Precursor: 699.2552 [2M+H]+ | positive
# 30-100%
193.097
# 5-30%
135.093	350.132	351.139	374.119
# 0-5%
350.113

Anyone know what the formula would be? C17H17F2N3O3. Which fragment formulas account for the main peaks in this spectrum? 193.097 C10H13N2O2+. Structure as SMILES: COCC(=O)Nc1cccc(NCC(=O)Nc2ccc(F)c(F)c2)c1. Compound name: N-(3,4-difluorophenyl)-2-{[3-(2-methoxyacetamido)phenyl]amino}acetamide. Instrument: Bruker timsTOF Pro 2. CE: 40 eV. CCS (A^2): 255.0.
